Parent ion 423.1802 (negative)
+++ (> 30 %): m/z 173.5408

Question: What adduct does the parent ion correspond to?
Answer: [M+Cl]-
Question: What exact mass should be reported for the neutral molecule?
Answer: 388.2111
Question: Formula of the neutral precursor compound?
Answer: C20H28N4O4
Question: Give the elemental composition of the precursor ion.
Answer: C20H28ClN4O4-
Question: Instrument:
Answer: Orbitrap ID-X
Question: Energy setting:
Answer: stepped or merged NCE 15/20/60
